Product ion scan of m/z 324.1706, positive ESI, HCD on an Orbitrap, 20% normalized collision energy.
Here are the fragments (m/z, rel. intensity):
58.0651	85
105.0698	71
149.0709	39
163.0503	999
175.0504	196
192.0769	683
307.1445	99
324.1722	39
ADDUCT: [M+H]+
FORMULA: C19H21N3O2
SMILES: c1(NC(=O)N2CC(C)(C)C2c2ccccc2)cccc(C(N)=O)c1
